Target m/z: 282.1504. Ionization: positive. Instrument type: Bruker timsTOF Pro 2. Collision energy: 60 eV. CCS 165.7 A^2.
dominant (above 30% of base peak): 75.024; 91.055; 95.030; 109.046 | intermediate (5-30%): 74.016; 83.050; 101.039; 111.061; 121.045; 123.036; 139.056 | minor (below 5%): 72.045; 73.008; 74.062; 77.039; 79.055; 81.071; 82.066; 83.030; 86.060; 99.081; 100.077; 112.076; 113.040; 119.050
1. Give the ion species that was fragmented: [M+H]+
2. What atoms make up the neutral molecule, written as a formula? C15H20FNO3
3. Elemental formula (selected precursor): C15H21FNO3+
4. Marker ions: 109.046 = fluorobenzyl
5. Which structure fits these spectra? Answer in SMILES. CC(Oc1cccc(F)c1)C(=O)NC(C)C1CCOC1
